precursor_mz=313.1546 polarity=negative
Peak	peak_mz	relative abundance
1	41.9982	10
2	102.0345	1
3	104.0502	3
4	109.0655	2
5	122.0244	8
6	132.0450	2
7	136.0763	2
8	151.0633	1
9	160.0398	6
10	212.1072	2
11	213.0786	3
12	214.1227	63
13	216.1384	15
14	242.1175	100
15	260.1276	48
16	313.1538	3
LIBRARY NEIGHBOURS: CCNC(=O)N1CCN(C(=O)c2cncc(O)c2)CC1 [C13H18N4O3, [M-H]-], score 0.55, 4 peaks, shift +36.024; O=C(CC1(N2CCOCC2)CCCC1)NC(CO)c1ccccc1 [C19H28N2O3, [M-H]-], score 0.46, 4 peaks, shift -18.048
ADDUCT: [M-H]-
FORMULA: C18H22N2O3
FRAGMENTS: 260.1276 C15H18NO3-, 242.1175 C15H16NO2-, 216.1384 C14H18NO-, 214.1227 C14H16NO-, 213.0786 C13H11NO2-, 104.0502 C7H6N-, 41.9982 CNO-
NAME: 2-{[benzyl(2-cyanoethyl)amino]carbonyl}cyclohexanecarboxylic acid
SMILES: c1ccc(CN(CCC#N)C(=O)C2CCCCC2C(=O)O)cc1
INSTRUMENT: Orbitrap ID-X, MSn scans merged into one pseudo-MS2
COLLISION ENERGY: stepped or merged NCE 15/20/40/60
